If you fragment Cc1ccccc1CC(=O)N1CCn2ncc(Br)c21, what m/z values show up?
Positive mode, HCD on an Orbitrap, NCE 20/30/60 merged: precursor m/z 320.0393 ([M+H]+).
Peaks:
187.982:999[C5H7BrN3+] 109.063:610[C5H7N3+] 105.069:179[C8H9+] 180.984:60 70.065:57 320.039:45[C14H15BrN3O+] 108.056:33[C5H6N3+]
